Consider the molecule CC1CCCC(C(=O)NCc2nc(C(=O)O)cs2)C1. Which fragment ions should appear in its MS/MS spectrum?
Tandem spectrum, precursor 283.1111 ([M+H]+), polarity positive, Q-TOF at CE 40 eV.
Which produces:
(97.102) 1.00 = C7H13+;
(111.986) 0.18 = C4H2NOS+;
(129.995) 0.02 = C4H4NO2S+;
(141.012) 0.38 = C5H5N2OS+;
(141.996) 0.23 = C5H4NO2S+;
(159.022) 0.05 = C5H7N2O2S+;
(225.083) 0.02;
(227.086) 0.11 = C10H15N2O2S+;
(242.109) 0.44 = C11H18N2O2S+
Collision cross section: 167.3
